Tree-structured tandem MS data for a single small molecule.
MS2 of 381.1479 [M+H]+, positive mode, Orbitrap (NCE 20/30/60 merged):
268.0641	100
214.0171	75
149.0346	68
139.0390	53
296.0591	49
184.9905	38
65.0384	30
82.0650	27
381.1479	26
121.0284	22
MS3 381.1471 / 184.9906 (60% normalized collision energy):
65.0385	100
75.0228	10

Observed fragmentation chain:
C18H25N2O5S+, minus C11H20N2O gives C7H5O4S+
Composition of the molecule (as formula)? C18H24N2O5S. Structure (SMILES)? C=CCC(C)NC(=O)C1CCN(S(=O)(=O)c2ccc(C(=O)O)cc2)CC1.
